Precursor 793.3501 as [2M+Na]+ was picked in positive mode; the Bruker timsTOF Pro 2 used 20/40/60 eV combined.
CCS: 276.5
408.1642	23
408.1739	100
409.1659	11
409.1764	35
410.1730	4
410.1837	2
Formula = C21H27N3O2S
